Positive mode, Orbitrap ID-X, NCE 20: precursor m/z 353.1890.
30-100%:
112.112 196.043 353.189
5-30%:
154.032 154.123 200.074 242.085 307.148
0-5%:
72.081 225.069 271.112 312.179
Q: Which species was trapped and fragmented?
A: [M+H]+
Q: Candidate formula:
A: C18H28N2O3S
Q: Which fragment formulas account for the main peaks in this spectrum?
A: 307.148 C16H23N2O2S+; 242.085 C11H16NO3S+; 196.043 C9H10NO2S+; 154.032 C7H8NOS+; 112.112 C7H14N+
Q: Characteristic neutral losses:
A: C2H6O (ethanol) to 307.148
Q: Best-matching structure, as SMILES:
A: CCOC(=O)c1cc(CC)sc1NC(=O)CCNC1CCCCC1
